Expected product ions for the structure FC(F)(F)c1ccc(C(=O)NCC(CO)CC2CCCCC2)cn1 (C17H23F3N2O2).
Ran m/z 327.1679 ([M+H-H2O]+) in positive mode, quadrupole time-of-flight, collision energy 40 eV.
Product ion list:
strong (>30%): 174.016 95.086 174.020
medium (5-30%): 146.019 81.072 80.059 91.055 189.059
Ion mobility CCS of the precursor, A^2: 183.0
